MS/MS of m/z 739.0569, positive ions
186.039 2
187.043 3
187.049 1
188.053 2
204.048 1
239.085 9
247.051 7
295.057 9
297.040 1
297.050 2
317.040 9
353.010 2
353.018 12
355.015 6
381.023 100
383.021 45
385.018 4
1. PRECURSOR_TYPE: [2M+Na]+
2. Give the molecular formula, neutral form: C13H15ClN4O2S2
3. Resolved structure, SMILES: CN(C)S(=O)(=O)c1ccc2c(c1)CCN2Cc1nnsc1Cl
4. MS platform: Bruker timsTOF Pro 2
5. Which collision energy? 20/40/60 eV combined
6. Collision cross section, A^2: 256.6
